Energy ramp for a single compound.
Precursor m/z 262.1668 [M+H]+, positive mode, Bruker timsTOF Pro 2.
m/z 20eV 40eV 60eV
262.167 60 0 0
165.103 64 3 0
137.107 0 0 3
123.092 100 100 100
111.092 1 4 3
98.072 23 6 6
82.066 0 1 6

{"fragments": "165.103 C9H13N2O+, 123.092 C7H11N2+, 98.072 C4H8N3+", "formula": "C13H19N5O", "smiles": "c1(C)nn(C)c(C)c1CCC(=O)Nc1cc(C)n[nH]1"}
